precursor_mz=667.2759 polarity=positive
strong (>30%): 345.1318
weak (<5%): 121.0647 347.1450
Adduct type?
[2M+Na]+
Suggest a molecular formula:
C18H18N4O2
Functional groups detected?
amide, methoxy, benzene ring
Canonical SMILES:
COc1ccccc1CN(C)C(=O)c1cnn(-c2ccccc2)n1
Which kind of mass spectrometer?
Bruker timsTOF Pro 2
Energy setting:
60 eV
CCS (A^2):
256.6
